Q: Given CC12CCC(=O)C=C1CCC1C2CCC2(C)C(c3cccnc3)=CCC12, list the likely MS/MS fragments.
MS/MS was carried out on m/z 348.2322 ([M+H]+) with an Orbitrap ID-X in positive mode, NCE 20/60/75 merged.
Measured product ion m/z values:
97.0648 3
109.0648 2
143.0730 5
144.0809 4
148.0883 2
156.0808 85
157.0887 46
158.0965 43
170.0966 10
172.1123 3
184.1123 5
185.1201 3
186.1280 4
196.1122 2
210.1280 4
212.1437 3
332.2009 10
333.2089 3
348.2324 100
